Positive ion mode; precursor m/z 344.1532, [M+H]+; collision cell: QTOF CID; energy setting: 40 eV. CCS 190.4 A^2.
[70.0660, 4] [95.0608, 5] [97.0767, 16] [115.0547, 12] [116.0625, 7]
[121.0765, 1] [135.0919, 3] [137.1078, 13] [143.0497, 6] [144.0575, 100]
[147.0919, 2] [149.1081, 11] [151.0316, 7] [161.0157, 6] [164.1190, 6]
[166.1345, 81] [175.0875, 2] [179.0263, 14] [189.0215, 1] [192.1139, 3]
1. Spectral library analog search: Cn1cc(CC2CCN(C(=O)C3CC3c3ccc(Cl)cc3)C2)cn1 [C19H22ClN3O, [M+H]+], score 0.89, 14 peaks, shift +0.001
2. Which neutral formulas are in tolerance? C19H22ClN3O (+2.3 ppm), C9H20ClF2N9O (+3.4 ppm), C14H19F6N3 (-7.0 ppm), C20H25NS2 (+9.0 ppm), C9H17F4N9O (-9.6 ppm); 49 CHNOPSFCl formulas within 10 ppm
3. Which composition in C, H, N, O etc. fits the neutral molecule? C19H22ClN3O
4. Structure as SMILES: Cc1cc(C2CCCN(C(=O)C3CC3c3cccc(Cl)c3)C2)n[nH]1
5. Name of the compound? 1-[2-(3-chlorophenyl)cyclopropanecarbonyl]-3-(5-methyl-1H-pyrazol-3-yl)piperidine
